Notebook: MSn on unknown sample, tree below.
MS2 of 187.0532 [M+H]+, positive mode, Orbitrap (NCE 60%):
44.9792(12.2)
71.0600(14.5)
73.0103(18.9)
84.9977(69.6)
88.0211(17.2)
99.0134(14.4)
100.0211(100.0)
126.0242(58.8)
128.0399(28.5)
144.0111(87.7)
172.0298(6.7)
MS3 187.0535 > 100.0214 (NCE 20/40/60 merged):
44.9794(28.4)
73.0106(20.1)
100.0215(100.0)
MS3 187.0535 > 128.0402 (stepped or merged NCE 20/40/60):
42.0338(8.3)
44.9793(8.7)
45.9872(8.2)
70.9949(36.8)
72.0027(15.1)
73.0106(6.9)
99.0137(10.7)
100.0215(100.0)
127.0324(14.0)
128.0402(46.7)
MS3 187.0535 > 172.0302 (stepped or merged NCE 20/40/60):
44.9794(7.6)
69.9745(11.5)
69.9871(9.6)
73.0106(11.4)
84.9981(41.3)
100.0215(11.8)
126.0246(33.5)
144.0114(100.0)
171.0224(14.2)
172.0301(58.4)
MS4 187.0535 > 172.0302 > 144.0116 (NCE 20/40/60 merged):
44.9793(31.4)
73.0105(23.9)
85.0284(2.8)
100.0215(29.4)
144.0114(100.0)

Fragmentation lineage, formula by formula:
C7H11N2O2S+ -(C3H5NO2)-> C4H6NS+
C7H11N2O2S+ -(C2H3O2)-> C5H8N2S+
C7H11N2O2S+ -(CH3)-> C6H8N2O2S+ -(CH2N)-> C5H6NO2S+
Question: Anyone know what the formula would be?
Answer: C7H10N2O2S
Question: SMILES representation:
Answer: Cc1nc(N(C)C)sc1C(=O)O
